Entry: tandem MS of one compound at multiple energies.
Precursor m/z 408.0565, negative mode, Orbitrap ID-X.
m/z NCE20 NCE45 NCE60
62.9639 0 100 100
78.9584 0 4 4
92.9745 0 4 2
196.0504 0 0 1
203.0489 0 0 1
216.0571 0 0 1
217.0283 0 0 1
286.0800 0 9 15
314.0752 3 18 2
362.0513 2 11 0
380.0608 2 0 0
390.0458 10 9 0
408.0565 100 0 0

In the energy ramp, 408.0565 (C14H14F3N3O6P-) starts as the base peak and 62.9639 (O2P-) ends as it.
adduct: [M-H]-
formula: C14H15F3N3O6P
name: Fanapanel
smiles: N1(c2cc3c(cc2C(F)(F)F)[nH]c(=O)c(=O)n3CP(=O)(O)O)CCOCC1
